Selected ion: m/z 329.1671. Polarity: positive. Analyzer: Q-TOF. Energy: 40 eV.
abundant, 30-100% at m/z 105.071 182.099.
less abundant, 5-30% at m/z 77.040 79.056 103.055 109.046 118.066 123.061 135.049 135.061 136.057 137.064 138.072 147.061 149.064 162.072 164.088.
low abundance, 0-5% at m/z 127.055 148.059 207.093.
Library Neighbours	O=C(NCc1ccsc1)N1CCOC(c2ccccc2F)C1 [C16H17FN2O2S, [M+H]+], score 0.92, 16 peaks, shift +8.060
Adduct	[M+H]+
Formula	C19H21FN2O2
Fragments	182.099 C10H13FNO+, 164.088 C10H11FN+, 138.072 C8H9FN+, 137.064 C8H8FN+, 123.061 C8H8F+
Diagnostic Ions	109.046 = fluorobenzyl
Rdbe	10
Groups	urea, benzene ring, morpholine, aryl fluoride
Smiles	C1COC(c2ccc(F)cc2)CN1C(=O)NC(C)c1ccccc1
